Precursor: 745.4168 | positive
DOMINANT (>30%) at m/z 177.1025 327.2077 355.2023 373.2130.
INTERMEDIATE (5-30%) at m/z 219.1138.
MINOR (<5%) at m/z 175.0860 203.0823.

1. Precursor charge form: [2M+H]+
2. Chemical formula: C21H28N2O4
3. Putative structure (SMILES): CC(CC(=O)O)(C(=O)Nc1ccc(N2CCCC2=O)cc1)C1CCCCC1
4. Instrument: Bruker timsTOF Pro 2
5. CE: 20/40/60 eV combined
6. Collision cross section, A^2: 278.8
